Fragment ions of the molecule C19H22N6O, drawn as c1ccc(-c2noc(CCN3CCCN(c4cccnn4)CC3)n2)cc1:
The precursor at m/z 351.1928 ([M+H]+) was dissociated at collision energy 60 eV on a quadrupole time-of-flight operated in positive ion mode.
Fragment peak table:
SHORT (≤ 5 %):
96.056 [C4H6N3+],146.072 [C8H8N3+]
MEDIUM (5–30 %):
81.045 [C4H5N2+],95.061 [C5H7N2+],106.041 [C5H4N3+],120.058,122.072 [C6H8N3+],134.072 [C7H8N3+],162.103 [C9H12N3+]
TALL (> 30 %):
108.056 [C5H6N3+],136.088 [C7H10N3+],148.088 [C8H10N3+]
Ion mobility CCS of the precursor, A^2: 255.8
